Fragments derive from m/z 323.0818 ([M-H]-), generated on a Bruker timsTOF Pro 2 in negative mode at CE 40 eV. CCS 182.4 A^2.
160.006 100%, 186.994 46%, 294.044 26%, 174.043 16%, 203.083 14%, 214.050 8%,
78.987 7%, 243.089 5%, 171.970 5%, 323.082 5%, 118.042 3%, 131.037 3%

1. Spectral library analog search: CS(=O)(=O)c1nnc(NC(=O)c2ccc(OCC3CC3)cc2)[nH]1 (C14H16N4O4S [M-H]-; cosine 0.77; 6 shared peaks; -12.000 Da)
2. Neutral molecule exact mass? 324.0892
3. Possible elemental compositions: C13H16N4O4S (-0.5 ppm), C14H17FN4S2 (+3.7 ppm), C15H18Cl2N4 (-5.5 ppm), C10H17ClF4N2O3 (+8.3 ppm); 72 CHNOPSFCl formulas within 10 ppm
4. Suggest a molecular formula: C13H16N4O4S
5. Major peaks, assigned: 294.044 C11H10N4O4S-, 186.994 C4H3N4O3S-, 78.987 CH3O2S-
6. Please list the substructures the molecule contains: amide; sulfone; benzene ring
7. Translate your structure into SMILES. CCOc1ccc(C(=O)Nc2nnc(S(C)(=O)=O)[nH]2)cc1C
